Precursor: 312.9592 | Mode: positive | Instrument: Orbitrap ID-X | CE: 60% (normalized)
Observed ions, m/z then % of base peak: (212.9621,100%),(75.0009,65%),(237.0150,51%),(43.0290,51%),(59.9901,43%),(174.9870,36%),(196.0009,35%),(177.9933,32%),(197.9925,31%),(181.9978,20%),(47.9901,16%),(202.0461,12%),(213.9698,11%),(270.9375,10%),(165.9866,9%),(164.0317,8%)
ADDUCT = [M+H]+
NEUTRAL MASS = 311.9518
PRECURSOR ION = C8H5ClF3N4S2+
FRAGMENTS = 212.9621 C6H3ClF3NS+, 181.9978 C6H4ClF3N+, 177.9933 C6H3F3NS+
FORMULA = C8H4ClF3N4S2
RDBE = 7
GROUPS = aniline nitrogen; pyridine; trifluoromethyl; aryl chloride
NAME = 5-{[3-chloro-5-(trifluoromethyl)-2-pyridinyl]sulfanyl}-1,3,4-thiadiazol-2-amine
SMILES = c1c(C(F)(F)F)cnc(Sc2nnc(N)s2)c1Cl
